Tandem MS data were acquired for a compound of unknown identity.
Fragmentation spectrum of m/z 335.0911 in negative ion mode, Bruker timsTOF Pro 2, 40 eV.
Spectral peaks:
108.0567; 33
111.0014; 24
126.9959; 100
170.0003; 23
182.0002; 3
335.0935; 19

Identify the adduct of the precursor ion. [M-H]-. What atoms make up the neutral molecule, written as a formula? C15H17ClN4O3. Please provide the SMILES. O1CCC(CNC(=O)c2cc(Cl)ccc2OC)C1c1ncn[nH]1.
